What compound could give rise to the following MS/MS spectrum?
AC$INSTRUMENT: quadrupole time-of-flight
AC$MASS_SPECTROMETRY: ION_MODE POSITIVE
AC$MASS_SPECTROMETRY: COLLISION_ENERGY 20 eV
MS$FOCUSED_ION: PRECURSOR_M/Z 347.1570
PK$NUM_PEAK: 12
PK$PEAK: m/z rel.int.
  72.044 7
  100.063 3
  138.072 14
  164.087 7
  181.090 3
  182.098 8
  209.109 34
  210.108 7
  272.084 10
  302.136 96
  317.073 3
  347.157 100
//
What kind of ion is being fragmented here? [M+H]+. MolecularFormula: C19H20F2N2O2. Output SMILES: NC(=O)C(Cc1ccc(F)cc1)N1CCOC(c2cccc(F)c2)C1. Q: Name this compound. 3-(4-fluorophenyl)-2-[2-(3-fluorophenyl)morpholin-4-yl]propanamide.
